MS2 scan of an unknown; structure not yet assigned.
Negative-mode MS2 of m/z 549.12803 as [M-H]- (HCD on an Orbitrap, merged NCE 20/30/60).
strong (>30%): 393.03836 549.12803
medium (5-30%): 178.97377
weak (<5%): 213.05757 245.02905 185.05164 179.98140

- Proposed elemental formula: C25H23FN8O2S2
- Proposed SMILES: O=C(NCCN1CCOCC1)Nc1nc2ccc(Sc3nnc4ccc(-c5ccc(F)cc5)nn34)cc2s1
